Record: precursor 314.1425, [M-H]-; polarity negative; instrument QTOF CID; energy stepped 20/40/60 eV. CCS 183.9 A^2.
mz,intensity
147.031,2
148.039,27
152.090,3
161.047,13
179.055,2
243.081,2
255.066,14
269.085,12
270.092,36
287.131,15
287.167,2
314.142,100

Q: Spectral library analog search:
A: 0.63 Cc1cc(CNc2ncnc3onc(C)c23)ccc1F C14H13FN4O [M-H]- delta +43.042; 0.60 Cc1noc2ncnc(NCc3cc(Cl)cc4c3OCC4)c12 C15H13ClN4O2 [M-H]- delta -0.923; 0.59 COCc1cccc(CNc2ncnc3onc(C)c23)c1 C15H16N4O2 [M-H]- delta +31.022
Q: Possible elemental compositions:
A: C16H18FN5O (+0.8 ppm), C13H27F2NOS2 (-1.4 ppm), C15H22FNO5 (+5.0 ppm), C17H27Cl2N (-7.2 ppm), C12H24ClF2N3O2 (-8.7 ppm); 33 CHNOPSFCl formulas within 10 ppm
Q: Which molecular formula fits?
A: C16H18FN5O
Q: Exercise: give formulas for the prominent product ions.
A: 270.092 C14H11FN4O-, 269.085 C14H10FN4O-, 161.047 C7H5N4O-, 148.039 C6H4N4O-
Q: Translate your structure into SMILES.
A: Cc1noc2ncnc(NCc3ccc(F)c(CN(C)C)c3)c12
